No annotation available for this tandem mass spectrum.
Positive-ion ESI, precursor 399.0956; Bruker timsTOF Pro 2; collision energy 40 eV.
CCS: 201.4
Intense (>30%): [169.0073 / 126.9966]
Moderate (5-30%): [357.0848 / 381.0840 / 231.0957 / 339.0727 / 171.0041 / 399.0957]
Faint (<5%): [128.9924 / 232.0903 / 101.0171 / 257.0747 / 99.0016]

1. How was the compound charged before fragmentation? [M+H]+
2. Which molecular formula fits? C19H18N4O2S2
3. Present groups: amide; benzene ring; thiazole
4. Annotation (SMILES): CC(=O)Nc1nc(C(=O)Nc2nc3c(s2)CC(c2ccccc2)CC3)cs1
